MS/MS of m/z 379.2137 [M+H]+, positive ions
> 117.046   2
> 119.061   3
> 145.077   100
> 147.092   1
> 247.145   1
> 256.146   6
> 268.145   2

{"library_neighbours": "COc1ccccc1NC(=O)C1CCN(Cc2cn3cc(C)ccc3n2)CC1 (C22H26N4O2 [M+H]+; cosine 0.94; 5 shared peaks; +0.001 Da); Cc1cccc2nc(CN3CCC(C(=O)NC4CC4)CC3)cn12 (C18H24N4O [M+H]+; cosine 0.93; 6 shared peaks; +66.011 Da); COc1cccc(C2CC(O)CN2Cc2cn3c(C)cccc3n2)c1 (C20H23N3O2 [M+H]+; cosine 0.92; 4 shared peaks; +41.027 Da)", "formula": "C22H26N4O2", "fragments": "256.146 C15H18N3O+, 145.077 C9H9N2+, 119.061 C7H7N2+", "rdbe": "12", "groups": "amide; methoxy; tertiary amine; benzene ring; pyridine; piperidine; imidazole", "smiles": "COc1ccccc1NC(=O)C1CCN(Cc2cn3c(C)cccc3n2)CC1", "instrument": "Bruker timsTOF Pro 2", "collision_energy": "40 eV", "ccs": "195.0"}
